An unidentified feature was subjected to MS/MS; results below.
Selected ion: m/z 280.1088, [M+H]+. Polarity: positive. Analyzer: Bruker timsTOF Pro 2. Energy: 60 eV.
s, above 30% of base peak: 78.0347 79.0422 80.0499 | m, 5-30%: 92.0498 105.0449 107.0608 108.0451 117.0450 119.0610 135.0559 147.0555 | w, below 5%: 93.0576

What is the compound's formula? C16H13N3O2. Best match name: 4-{[1-(pyridine-3-carbonyl)azetidin-3-yl]oxy}benzonitrile. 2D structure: N#Cc1ccc(OC2CN(C(=O)c3cccnc3)C2)cc1.
